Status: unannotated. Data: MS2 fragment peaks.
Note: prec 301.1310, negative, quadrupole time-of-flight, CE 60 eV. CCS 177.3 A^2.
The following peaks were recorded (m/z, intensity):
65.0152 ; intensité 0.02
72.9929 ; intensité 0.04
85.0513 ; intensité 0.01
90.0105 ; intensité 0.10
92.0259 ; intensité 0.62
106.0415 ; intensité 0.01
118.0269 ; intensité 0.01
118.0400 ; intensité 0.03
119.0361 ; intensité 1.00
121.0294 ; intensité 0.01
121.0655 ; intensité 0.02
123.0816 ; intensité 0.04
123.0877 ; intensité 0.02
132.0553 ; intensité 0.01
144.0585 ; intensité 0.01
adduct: [M-H]-
formula: C15H18N4O3
smiles: N#Cc1cncnc1N1CCC(C2CCC(C(=O)O)O2)CC1
